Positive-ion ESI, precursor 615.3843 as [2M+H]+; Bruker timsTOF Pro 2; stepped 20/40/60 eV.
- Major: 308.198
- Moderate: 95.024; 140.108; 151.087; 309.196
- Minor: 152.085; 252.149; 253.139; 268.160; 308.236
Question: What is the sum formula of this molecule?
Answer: C16H25N3O3
Question: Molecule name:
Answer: 3-[1-(1-tert-butyl-1H-pyrazole-4-carbonyl)piperidin-3-yl]propanoic acid
Question: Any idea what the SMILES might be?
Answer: CC(C)(C)n1cc(C(=O)N2CCCC(CCC(=O)O)C2)cn1
